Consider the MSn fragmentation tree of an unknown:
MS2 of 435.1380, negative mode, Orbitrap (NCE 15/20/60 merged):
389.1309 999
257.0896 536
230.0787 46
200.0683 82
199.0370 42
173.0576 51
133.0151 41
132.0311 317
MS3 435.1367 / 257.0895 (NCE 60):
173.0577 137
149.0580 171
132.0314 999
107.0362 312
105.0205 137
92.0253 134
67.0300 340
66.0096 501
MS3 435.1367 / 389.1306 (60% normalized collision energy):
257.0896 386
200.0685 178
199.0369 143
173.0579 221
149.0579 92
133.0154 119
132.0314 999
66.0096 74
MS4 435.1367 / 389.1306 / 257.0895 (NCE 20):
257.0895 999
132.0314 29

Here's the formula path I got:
C16H19N8O7-, minus CH2O2 gives C15H17N8O5-
So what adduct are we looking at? [M+HCOO]-
State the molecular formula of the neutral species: C15H18N8O5
What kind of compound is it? Nucleosides, nucleotides, and analogues / Purine nucleosides
Record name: Regadenoson
Tentative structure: CNC(=O)c1cnn(-c2nc(N)c3ncn(C4OC(CO)C(O)C4O)c3n2)c1
